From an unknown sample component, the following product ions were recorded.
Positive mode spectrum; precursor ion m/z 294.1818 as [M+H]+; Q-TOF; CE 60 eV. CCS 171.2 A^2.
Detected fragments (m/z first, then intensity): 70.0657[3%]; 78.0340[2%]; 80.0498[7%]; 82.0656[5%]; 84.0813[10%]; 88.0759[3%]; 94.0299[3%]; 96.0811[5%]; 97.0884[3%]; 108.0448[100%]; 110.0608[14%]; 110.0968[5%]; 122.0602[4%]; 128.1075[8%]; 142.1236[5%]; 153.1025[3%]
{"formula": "C15H23N3O3", "groups": "amide; methoxy; tertiary amine; pyridine; pyrrolidine", "smiles": "COCCN1CCCC1CNC(=O)c1cccc(=O)n1C"}
